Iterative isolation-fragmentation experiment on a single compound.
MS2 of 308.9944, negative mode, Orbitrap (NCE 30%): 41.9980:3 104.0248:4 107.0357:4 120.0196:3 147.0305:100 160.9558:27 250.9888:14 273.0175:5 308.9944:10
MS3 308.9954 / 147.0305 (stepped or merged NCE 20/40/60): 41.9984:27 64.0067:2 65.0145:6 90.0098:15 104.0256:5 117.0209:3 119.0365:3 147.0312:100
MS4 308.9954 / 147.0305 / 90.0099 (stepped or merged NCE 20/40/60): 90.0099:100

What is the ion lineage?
C12H7Cl2N4O2-, minus C6H4Cl2O gives C6H3N4O-, minus C2H3NO gives C4N3-
- Which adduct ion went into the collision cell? [M-H]-
- Candidate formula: C12H8Cl2N4O2
- Connectivity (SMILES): c1(NC(=O)COc2ccc(Cl)cc2Cl)[nH]ncc1C#N
